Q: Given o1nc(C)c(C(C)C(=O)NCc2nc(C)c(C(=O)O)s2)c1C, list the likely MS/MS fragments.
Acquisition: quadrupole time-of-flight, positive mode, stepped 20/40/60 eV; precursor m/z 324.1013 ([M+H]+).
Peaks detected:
[82.066,0.67] (C5H8N+)
[124.076,1.00] (C7H10NO+)
[128.016,0.02] (C5H6NOS+)
[155.028,0.07] (C6H7N2OS+)
[156.012,0.34] (C6H6NO2S+)
[173.038,0.18]
[306.091,0.37] (C14H16N3O3S+)
[324.102,0.47] (C14H18N3O4S+)
CCS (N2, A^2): 177.3
